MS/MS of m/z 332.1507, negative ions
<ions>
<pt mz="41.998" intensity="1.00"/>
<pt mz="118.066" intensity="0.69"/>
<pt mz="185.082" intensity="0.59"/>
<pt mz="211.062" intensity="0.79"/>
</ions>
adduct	[M-H]-
candidate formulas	C10H25ClFN5O4 (+0.2 ppm), C11H20F5N5O (-2.5 ppm), C19H19N5O (-3.0 ppm), C11H21ClFN9 (-3.8 ppm), C13H24ClF4N3 (-4.5 ppm); 19 CHNOPSFCl formulas within 5 ppm
formula	C19H19N5O
diagnostic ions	41.998 = cyanate
rdbe	13
groups	amide; aniline nitrogen; benzene ring; pyridine; pyrimidine
smiles	Cc1cncc(CCC(=O)Nc2ccc(Nc3ncccn3)cc2)c1
instrument	Orbitrap ID-X
collision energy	NCE 60%
